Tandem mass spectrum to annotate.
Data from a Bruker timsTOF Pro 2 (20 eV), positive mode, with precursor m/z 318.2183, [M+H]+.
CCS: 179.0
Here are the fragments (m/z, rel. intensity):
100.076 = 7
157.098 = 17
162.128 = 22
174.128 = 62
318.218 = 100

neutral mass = 317.2103
precursor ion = C18H28N3O2+
fragments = 174.128 C12H16N+, 162.128 C11H16N+, 157.098 C7H13N2O2+, 100.076 C5H10NO+
formula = C18H27N3O2
rdbe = 7
groups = amide; methoxy; secondary amine; aniline nitrogen; benzene ring; piperidine; pyrrolidine
smiles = COC1CNC(C(=O)NCc2ccccc2N2CCCCC2)C1
